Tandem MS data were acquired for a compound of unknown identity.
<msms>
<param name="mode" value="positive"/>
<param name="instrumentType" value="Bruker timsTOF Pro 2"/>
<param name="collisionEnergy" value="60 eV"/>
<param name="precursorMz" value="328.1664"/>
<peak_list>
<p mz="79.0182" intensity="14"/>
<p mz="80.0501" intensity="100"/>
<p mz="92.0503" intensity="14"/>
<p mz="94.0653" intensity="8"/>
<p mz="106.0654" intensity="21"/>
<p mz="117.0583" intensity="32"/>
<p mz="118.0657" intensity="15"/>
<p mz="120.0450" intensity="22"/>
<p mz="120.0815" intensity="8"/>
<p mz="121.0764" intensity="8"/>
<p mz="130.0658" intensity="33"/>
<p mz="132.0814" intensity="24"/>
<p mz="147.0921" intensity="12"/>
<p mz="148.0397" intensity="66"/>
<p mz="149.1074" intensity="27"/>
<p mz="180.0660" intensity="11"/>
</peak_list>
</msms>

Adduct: [M+H]+
Formula: C18H21N3O3
Smiles: COC(=O)c1c(C)[nH]c(C(=O)N2CCCC2c2cccnc2)c1C
